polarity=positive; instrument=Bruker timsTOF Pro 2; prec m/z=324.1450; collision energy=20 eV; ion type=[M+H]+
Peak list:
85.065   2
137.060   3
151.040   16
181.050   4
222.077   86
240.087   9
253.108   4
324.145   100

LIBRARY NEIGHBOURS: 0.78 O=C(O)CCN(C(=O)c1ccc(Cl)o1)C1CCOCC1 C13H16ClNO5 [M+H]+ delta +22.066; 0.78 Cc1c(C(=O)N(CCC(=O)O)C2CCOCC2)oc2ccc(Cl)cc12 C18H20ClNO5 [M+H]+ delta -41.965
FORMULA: C16H21NO6
PRECURSOR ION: C16H22NO6+
FRAGMENTS: 240.087 C11H14NO5+; 222.077 C11H12NO4+; 151.040 C8H7O3+
SMILES: CNC(=O)COc1ccc(C(=O)OCC2(C)COC2)cc1OC
